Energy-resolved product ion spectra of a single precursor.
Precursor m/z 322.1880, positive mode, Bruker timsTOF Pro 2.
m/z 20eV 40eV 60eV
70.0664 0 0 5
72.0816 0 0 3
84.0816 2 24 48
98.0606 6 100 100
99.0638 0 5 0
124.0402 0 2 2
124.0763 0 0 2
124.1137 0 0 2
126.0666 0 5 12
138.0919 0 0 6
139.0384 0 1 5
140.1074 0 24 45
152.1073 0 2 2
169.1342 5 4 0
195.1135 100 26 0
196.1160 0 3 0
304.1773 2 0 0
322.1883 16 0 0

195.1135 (C10H15N2O2+) dominates at low energy and 98.0606 (C5H8NO+) at high energy.
1. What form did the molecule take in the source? [M+H]+
2. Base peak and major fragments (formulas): 195.1135 C10H15N2O2+, 140.1074 C8H14NO+, 126.0666 C5H8N3O+, 98.0606 C5H8NO+, 84.0816 C5H10N+
3. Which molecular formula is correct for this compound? C15H23N5O3
4. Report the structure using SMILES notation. n1c(OC)c(NC(=O)N2CCC(C(=O)N3CCCC3)C2)cn1C
